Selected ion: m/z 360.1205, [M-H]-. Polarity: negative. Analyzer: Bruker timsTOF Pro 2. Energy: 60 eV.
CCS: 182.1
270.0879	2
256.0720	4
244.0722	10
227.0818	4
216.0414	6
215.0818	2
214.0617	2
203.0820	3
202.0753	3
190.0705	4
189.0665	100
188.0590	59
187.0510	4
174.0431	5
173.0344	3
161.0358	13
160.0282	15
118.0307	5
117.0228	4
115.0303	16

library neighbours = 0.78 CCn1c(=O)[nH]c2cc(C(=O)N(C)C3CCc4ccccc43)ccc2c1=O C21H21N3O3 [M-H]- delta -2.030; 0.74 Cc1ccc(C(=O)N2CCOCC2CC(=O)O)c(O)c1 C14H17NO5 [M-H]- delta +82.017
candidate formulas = C17H19N3O6 (+1.1 ppm), C12H19F4N3O5 (+4.7 ppm), C12H21Cl2N9 (-5.3 ppm); 87 CHNOPSFCl formulas within 10 ppm
formula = C17H19N3O6
fragments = 189.0665 C10H9N2O2-, 188.0590 C10H8N2O2-, 161.0358 C8H5N2O2-, 160.0282 C8H4N2O2-, 115.0303 C7H3N2-
smiles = CCn1c(=O)[nH]c2cc(C(=O)N3CCOC(CC(=O)O)C3)ccc2c1=O
